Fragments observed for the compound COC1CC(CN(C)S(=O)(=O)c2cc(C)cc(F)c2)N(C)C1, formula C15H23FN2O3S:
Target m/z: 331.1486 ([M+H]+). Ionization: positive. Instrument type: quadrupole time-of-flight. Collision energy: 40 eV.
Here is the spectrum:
over 30% at m/z 96.0816; 128.1078.
5 to 30% at m/z 81.0584; 82.0661; 94.0660; 109.0458; 114.0920; 173.0070.
up to 5% at m/z 79.0554; 80.0507; 84.0818; 85.0657; 97.0769; 100.0767; 113.0840; 299.1234.
